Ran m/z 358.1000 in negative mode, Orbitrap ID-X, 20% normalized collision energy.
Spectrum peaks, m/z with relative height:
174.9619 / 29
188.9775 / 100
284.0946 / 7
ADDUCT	[M-H]-
FORMULA	C15H22ClN3O3S
FRAGMENTS	188.9775 C7H6ClO2S-; 174.9619 C6H4ClO2S-
SMILES	N1(CC)CCN(C(=O)NCCS(=O)(=O)c2ccc(Cl)cc2)CC1
